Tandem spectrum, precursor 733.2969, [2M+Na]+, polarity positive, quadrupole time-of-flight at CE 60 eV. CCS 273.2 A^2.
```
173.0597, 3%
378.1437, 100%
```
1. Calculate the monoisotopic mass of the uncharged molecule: 355.1532
2. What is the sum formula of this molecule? C19H21N3O4
3. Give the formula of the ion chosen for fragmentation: C38H42N6NaO8+
4. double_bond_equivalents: 11
5. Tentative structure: COC1CC(c2nnc(C)o2)N(C(=O)c2cc3cc(C)c(C)cc3o2)C1
